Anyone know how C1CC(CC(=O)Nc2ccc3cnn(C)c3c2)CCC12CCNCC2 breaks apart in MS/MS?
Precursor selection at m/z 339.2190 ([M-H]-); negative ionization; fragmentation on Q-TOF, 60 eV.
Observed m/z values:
  131.049 <100>
  146.073 <38>
  158.036 <13>
Collision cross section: 196.6
